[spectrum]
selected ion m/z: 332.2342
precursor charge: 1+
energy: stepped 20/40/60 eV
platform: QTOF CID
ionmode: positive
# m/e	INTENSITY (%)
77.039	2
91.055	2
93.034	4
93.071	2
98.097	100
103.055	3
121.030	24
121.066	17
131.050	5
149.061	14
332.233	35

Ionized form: [M+H]+. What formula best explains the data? C19H29N3O2. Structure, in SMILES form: C(C)Oc1ccccc1C(=O)N1CCN(CC2CCNCC2)CC1.
